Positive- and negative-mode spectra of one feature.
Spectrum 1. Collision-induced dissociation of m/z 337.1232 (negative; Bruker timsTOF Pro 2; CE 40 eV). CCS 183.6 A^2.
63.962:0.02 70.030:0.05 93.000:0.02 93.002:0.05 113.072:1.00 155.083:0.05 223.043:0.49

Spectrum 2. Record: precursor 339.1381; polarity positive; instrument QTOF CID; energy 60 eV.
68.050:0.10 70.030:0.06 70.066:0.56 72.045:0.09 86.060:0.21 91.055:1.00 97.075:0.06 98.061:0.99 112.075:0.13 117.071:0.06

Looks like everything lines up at 338.1305 from 337.1232 as [M-H]-, 338.1308 from 339.1381 as [M+H]+ neutral.
FORMULA	C16H22N2O4S
FRAGMENTS	from the [M+H]+ precursor, 112.075 C6H10NO+, 98.061 C5H8NO+, 91.055 C7H7+, 86.060 C4H8NO+, 70.066 C4H8N+
SMILES	NC(=O)C1CCN(C(=O)CS(=O)(=O)CCCc2ccccc2)C1
